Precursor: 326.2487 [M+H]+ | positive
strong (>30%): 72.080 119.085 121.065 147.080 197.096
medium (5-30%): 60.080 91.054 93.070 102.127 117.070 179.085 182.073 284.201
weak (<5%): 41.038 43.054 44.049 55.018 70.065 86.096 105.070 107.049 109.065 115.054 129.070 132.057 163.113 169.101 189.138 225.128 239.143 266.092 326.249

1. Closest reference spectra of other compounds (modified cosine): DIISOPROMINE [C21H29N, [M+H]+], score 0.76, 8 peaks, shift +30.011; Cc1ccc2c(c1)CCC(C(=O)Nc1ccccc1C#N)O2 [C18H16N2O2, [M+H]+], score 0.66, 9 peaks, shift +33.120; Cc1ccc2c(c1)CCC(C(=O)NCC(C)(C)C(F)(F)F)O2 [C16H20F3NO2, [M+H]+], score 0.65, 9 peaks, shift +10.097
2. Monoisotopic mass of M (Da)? 325.2406
3. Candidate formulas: C19H32FNO2 (-0.9 ppm), C22H31NO (+2.6 ppm), C12H32FN7S (-3.0 ppm), C16H33F2NO3 (-4.4 ppm); 6 CHNOPSFCl formulas within 5 ppm
4. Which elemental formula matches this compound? C22H31NO
5. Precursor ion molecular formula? C22H32NO+
6. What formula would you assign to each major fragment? 284.201 C19H26NO+, 197.096 C14H13O+, 147.080 C10H11O+, 121.065 C8H9O+, 119.085 C9H11+, 117.070 C9H9+, 91.054 C7H7+, 72.080 C4H10N+
7. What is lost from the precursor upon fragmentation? C3H6 (propene) to 284.201
8. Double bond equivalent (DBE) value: 8
9. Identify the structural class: Benzene and substituted derivatives / Diphenylmethanes
10. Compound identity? tolterodine
11. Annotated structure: Cc1ccc(O)c(C(CCN(C(C)C)C(C)C)c2ccccc2)c1
12. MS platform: Orbitrap ID-X
13. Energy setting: NCE 45
